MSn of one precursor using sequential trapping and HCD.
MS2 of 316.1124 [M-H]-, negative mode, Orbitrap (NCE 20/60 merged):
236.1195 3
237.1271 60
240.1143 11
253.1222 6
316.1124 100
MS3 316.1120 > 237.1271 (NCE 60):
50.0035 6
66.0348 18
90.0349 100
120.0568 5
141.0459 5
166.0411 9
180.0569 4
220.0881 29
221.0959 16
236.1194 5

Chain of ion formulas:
C16H18N3O2S- -(CH3O2S)-> C15H15N3-
Which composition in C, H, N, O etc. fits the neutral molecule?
C16H19N3O2S
Molecular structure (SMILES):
CCc1cc(Nc2ccc(S(C)(=O)=O)cc2)nc(C2CC2)n1
